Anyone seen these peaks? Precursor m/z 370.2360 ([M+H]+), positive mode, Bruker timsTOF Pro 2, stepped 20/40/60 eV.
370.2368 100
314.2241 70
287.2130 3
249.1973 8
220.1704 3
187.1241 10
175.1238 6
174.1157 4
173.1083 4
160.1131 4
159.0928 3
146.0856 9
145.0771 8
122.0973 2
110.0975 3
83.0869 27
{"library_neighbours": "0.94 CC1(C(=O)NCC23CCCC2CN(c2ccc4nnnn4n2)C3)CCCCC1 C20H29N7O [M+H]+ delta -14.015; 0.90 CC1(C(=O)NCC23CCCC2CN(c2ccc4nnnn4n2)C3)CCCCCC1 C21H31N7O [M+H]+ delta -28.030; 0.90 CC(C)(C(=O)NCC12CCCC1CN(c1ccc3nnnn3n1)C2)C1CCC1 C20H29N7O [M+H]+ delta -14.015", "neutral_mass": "369.2277", "candidate_formulas": "C21H30F3NO (+2.1 ppm), C19H27N7O (+2.7 ppm), C13H29F2N7O3 (-3.4 ppm), C24H29F2N (+5.2 ppm); 33 CHNOPSFCl formulas within 10 ppm", "formula": "C19H27N7O", "fragments": "249.1973 C15H25N2O+; 187.1241 C12H15N2+; 146.0856 C9H10N2+; 145.0771 C9H9N2+; 83.0869 C6H11+", "groups": "amide; pyrrolidine", "smiles": "CC1(C(=O)NCC23CCCC2CN(c2ccc4nnnn4n2)C3)CCCC1"}
